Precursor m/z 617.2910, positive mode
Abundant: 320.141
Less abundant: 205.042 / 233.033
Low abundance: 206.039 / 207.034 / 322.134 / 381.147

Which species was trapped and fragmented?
[2M+Na]+
Formula:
C14H23N3O2S
Instrument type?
Bruker timsTOF Pro 2
Collision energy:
60 eV
CCS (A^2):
254.5
